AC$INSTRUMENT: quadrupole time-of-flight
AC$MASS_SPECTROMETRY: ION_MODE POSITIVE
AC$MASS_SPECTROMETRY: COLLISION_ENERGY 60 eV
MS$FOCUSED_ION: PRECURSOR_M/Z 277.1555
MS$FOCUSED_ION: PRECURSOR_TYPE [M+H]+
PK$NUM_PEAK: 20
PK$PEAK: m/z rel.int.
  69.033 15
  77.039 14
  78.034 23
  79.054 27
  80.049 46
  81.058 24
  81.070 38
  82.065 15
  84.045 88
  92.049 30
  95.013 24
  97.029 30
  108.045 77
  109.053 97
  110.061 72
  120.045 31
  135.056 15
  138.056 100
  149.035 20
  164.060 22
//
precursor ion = C15H21N2O3+
formula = C15H20N2O3
rdbe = 7
smiles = Cn1cc(C(=O)N2CCOC3CCCCC32)ccc1=O
